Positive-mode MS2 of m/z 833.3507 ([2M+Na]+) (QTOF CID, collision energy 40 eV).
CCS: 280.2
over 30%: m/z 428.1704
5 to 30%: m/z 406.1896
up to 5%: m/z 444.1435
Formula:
C22H23N5O3
Precursor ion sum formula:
C44H46N10NaO6+
Degree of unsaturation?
14
